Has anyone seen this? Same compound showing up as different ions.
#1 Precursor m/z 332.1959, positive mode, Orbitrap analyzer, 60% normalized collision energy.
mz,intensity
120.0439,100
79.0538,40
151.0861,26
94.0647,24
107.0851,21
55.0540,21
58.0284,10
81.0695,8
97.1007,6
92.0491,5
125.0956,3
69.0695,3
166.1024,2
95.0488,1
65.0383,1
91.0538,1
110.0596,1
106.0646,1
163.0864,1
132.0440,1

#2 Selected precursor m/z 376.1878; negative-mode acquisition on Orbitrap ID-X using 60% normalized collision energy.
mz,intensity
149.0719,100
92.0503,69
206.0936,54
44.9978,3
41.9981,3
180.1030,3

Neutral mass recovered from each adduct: 331.1886 from 332.1959 as [M+H]+, 331.1896 from 376.1878 as [M+HCOO]-.
Formula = C18H25N3O3
Fragments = from the [M+H]+ precursor, 151.0861 C8H11N2O+; 120.0439 C7H6NO+; 107.0851 C8H11+; 94.0647 C6H8N+; 79.0538 C6H7+
Smiles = CNC(=O)c1ccc(NC(=O)CNC(=O)CCC2CCCC2)cc1
